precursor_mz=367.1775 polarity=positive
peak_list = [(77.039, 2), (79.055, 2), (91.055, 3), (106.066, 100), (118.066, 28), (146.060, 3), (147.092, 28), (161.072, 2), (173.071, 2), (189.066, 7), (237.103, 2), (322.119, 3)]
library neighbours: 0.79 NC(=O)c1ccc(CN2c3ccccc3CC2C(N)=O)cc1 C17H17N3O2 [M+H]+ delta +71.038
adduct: [M+H]+
formula: C20H22N4O3
smiles: CN(C)C(=O)c1cccc(NC(=O)CN2CC(=O)Nc3ccccc3C2)c1
instrument: Bruker timsTOF Pro 2
collision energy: 40 eV
ccs: 184.7
